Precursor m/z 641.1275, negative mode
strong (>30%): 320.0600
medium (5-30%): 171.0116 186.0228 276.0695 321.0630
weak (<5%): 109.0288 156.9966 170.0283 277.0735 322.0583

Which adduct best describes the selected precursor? [2M-H]-. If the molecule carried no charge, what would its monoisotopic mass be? 321.0671. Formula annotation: C15H15NO5S. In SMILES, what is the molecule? COc1cccc(S(=O)(=O)NCc2ccc(C(=O)O)cc2)c1. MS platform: Bruker timsTOF Pro 2. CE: 20/40/60 eV combined. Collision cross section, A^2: 248.4.
